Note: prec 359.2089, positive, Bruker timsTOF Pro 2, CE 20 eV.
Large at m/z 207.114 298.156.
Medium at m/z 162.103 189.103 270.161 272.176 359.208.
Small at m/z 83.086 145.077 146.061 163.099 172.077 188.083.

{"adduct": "[M+H]+", "formula": "C19H26N4O3", "smiles": "Cc1c(NCc2noc(C3CCCCC3)n2)cccc1C(=O)NCCO"}
